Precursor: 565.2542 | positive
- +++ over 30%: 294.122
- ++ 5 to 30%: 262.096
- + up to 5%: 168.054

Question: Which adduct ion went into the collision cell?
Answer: [2M+Na]+
Question: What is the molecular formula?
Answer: C15H17N3O2
Question: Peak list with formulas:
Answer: 294.122 C15H17N3NaO2+; 262.096 C14H13N3NaO+
Question: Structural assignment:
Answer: COC1(CC(=O)Nc2nccc3ncccc23)CCC1
Question: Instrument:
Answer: Bruker timsTOF Pro 2
Question: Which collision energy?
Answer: 20/40/60 eV combined
Question: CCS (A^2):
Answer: 241.8
